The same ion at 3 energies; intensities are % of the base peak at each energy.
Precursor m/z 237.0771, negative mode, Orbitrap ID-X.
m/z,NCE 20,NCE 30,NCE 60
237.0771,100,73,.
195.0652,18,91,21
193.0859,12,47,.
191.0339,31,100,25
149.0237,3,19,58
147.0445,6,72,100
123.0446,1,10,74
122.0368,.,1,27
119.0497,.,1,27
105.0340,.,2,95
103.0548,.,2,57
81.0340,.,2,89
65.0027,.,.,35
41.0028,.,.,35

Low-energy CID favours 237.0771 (C12H13O5-), whereas high-energy CID favours 147.0445 (C9H7O2-).
1. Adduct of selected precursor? [M-H]-
2. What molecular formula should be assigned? C12H14O5
3. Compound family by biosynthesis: Polyketides; Aromatic polyketides
4. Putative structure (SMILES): CCOC(=O)Cc1cc(O)cc(O)c1C(C)=O
5. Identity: Curvulin
